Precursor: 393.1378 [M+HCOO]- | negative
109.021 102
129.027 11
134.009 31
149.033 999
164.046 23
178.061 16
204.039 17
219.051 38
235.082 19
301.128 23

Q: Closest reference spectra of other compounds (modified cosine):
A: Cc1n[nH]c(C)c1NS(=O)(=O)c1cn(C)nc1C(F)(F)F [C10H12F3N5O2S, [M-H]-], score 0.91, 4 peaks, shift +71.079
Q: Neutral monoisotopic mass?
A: 348.1409
Q: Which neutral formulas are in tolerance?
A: C13H23F3O7 (0.0 ppm), C9H22F2N6O4S (+1.3 ppm), C14H19F3N4O3 (-3.8 ppm); 72 CHNOPSFCl formulas within 10 ppm
Q: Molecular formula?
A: C14H19F3N4O3
Q: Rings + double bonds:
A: 6
Q: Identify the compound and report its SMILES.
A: Cn1cc(CNC(=O)CN2CCCCC(O)C2=O)c(C(F)(F)F)n1
Q: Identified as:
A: 2-(3-hydroxy-2-oxoazepan-1-yl)-N-{[1-methyl-3-(trifluoromethyl)-1H-pyrazol-4-yl]methyl}acetamide
Q: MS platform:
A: Bruker timsTOF Pro 2
Q: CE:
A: 60 eV
Q: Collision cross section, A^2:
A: 186.1
